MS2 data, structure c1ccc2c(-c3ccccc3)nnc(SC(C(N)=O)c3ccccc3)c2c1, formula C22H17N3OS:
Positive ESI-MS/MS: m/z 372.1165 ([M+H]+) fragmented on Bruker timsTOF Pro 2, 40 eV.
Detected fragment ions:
- Major (>30%): 106.065 [C7H8N+]	121.011 [C7H5S+]	205.077 [C14H9N2+]	249.048 [C15H9N2S+]	294.116	327.096 [C21H15N2S+]
- Moderate (5-30%): 79.055 [C6H7+]	134.060 [C8H8NO+]	224.053	293.108	355.091 [C22H15N2OS+]
- Minor (<5%): 77.039 [C6H5+]	146.007 [C8H4NS+]	237.049 [C14H9N2S+]	238.057 [C14H10N2S+]	239.063 [C14H11N2S+]
